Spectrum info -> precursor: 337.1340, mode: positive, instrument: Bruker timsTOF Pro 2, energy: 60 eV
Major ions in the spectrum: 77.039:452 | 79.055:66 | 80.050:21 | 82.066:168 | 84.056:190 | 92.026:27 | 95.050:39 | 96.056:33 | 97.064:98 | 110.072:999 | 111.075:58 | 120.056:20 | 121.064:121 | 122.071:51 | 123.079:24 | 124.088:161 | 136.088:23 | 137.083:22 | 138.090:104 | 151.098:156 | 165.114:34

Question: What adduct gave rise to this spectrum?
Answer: [M+H]+
Question: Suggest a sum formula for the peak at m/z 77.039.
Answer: C6H5+
Question: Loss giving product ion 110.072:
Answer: C10H13NO3S
Question: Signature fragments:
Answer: 77.039 = phenyl
Question: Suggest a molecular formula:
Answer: C15H20N4O3S
Question: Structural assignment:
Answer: COc1ccccc1S(=O)(=O)N1CCC(c2n[nH]c(C)n2)CC1
